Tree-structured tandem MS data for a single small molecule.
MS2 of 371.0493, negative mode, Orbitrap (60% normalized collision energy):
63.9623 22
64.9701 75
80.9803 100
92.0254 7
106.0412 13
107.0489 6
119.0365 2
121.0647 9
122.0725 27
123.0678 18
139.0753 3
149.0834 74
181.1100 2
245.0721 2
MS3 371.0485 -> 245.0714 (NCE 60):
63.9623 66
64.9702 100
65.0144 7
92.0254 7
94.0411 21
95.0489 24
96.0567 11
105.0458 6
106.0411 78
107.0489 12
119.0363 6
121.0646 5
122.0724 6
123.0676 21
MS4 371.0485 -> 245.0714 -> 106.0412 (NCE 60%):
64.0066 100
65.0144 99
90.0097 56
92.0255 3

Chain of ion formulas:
C13H15N4O5S2- -(C5H2O2S)-> C8H13N4O3S- -(C3H9NO3S)-> C5H4N3-
- The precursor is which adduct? [M-H]-
- Formula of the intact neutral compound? C13H16N4O5S2
- Give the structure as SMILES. COCCn1nnc2c1CCN(S(=O)(=O)c1cc(C(=O)O)cs1)C2
